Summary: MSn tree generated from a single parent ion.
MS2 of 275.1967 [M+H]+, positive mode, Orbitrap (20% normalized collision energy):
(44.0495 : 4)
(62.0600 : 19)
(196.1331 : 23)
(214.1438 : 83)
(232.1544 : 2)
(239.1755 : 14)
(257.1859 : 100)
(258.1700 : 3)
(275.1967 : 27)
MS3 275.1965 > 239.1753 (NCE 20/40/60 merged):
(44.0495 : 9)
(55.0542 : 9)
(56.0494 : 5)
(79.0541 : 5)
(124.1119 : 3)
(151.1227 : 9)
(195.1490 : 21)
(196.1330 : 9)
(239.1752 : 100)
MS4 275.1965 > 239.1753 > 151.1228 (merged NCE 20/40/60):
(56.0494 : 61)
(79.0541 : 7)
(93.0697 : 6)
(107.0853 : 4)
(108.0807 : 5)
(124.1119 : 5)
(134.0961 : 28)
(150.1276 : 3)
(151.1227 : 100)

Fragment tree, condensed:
C13H27N2O4+ -(H4O2)-> C13H23N2O2+ -(C4H8O2)-> C9H15N2+
Molecular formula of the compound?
C13H26N2O4
Into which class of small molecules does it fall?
Organic nitrogen compounds > Organonitrogen compounds > Amines
Output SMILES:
O=C(CCCCCCCC(=O)NCCO)NCCO
What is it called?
Adelmidrol
